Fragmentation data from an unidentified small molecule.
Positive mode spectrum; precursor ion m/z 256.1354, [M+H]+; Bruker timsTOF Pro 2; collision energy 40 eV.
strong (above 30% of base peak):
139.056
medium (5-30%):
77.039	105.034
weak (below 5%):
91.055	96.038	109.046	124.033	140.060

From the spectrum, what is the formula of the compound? C13H18FNO3. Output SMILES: CCN(Cc1ccc(OC)c(F)c1)C(=O)COC.
